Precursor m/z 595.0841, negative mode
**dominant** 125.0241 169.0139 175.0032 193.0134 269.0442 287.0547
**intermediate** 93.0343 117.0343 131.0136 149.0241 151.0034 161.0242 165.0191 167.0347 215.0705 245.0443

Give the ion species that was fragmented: [M+Cl]-
Formula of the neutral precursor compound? C26H24O14
Fragmentation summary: 193.0134 C9H5O5-, 175.0032 C9H3O4-, 169.0139 C7H5O5-, 167.0347 C8H7O4-, 161.0242 C9H5O3-, 149.0241 C8H5O3-, 125.0241 C6H5O3-, 93.0343 C6H5O-
What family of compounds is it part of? Organic oxygen compounds > Organooxygen compounds > Carbohydrates and carbohydrate conjugates
In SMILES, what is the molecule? O=C(OC1C(c2c(O)cc(O)c(C(=O)c3ccc(O)cc3)c2O)OC(CO)C(O)C1O)c1cc(O)c(O)c(O)c1
Instrument: Orbitrap ID-X
Which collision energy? NCE 60%
